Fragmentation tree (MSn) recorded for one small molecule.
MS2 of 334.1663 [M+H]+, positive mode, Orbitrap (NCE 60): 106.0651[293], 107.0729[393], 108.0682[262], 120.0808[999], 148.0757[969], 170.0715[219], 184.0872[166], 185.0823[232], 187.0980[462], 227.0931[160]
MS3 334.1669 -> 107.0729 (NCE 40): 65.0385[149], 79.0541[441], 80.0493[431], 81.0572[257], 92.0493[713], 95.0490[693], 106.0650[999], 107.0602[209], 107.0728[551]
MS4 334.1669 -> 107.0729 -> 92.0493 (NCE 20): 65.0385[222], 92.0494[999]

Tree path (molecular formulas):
C19H20N5O+ -(C12H11N4O)-> C7H9N+ -(CH3)-> C6H6N+
Molecular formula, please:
C19H19N5O
Please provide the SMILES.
Cc1cncc(CCC(=O)Nc2ccc(Nc3ncccn3)cc2)c1
